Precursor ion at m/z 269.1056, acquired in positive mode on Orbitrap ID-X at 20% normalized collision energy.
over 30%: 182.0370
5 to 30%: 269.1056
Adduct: [M+H]+
Formula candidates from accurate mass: C8H14F2N4O4 (0.0 ppm), C13H17ClN2O2 (+1.7 ppm), C11H16N4O2S (-4.0 ppm); 12 CHNOPSFCl formulas within 5 ppm
Molecular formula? C13H17ClN2O2
Which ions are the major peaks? 182.0370 C9H9ClNO+
Which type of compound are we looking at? Benzoic acids and derivatives
Detected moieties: amide, tertiary amine, benzene ring, morpholine, aryl chloride
Putative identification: moclobemide
Structure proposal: O=C(NCCN1CCOCC1)c1ccc(Cl)cc1
